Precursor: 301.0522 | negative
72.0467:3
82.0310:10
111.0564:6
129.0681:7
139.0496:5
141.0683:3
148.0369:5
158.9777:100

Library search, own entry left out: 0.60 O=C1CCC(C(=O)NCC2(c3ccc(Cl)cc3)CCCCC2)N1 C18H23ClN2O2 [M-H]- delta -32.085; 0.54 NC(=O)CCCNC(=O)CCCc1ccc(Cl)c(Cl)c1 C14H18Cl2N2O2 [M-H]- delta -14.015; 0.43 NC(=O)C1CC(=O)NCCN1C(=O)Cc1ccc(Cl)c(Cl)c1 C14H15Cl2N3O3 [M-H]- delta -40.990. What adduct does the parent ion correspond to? [M-H]-. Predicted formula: C13H16Cl2N2O2. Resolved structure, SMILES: O=C(NCCc1cccc(Cl)c1Cl)C1CC(O)CN1. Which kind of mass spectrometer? Bruker timsTOF Pro 2. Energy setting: 40 eV. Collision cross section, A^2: 168.3.
